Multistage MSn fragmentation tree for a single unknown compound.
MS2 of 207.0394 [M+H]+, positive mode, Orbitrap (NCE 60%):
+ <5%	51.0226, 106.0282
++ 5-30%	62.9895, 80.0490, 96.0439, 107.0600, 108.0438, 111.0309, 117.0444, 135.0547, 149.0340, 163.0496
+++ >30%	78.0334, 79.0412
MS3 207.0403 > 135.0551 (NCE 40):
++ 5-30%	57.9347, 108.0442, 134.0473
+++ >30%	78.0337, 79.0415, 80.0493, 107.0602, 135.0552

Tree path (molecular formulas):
C9H7N2O4+ -(C2O3)-> C7H7N2O+
1. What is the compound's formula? C9H6N2O4
2. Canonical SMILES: O=C(O)CN1C(=O)c2ccncc2C1=O
